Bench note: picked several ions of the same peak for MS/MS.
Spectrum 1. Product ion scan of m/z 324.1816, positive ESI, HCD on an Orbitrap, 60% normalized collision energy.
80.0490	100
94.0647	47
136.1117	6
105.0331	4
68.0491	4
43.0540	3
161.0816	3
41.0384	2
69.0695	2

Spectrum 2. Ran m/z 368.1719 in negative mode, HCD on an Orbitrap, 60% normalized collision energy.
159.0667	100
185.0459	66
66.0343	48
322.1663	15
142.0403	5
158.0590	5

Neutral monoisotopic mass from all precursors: 323.1743 from 324.1816 as [M+H]+; 323.1737 from 368.1719 as [M+HCOO]-.
formula: C18H21N5O
fragments: from the [M+HCOO]- precursor, 322.1663 C18H20N5O-; 185.0459 C9H5N4O-; 159.0667 C8H7N4-; 142.0403 C8H4N3-; 66.0343 C4H4N-
smiles: CC(C)CC(C(=O)Nc1cccc(-c2ncn[nH]2)c1)n1cccc1
